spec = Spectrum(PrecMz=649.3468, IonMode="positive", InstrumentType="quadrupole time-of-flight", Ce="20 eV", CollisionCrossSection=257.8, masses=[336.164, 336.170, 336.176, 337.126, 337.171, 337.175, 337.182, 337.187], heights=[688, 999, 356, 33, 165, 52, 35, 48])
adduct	[2M+Na]+
formula	C18H23N3O2
